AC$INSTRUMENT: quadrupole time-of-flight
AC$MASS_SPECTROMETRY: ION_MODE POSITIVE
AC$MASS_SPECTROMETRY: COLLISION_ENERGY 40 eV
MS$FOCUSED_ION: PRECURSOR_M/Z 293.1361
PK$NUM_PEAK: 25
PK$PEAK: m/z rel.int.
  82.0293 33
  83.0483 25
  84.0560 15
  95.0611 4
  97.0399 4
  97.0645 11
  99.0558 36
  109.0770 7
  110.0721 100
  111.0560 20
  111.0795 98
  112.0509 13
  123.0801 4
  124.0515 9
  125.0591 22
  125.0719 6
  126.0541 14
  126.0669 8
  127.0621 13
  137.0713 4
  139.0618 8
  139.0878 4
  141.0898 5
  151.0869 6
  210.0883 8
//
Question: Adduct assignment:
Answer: [M+H]+
Question: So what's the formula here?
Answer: C12H16N6O3
Question: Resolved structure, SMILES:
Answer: Cn1cc(OC2COCC2NC(=O)c2cnnn2C)cn1
Question: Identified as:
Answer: 1-methyl-N-[(3S,4S)-4-[(1-methyl-1H-pyrazol-4-yl)oxy]oxolan-3-yl]-1H-1,2,3-triazole-5-carboxamide
